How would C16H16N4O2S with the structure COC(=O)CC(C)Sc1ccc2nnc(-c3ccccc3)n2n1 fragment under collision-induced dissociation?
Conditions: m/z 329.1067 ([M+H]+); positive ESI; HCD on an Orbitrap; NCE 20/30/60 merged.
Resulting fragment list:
[41.038, 15] [C3H5+], [44.979, 17], [58.995, 8] [C2H3S+], [73.010, 89] [C3H5S+], [91.021, 5] [C3H7OS+], [101.005, 53] [C4H5OS+], [119.016, 5] [C4H7O2S+], [133.031, 100] [C5H9O2S+], [197.082, 2] [C11H9N4+], [329.107, 17] [C16H17N4O2S+]
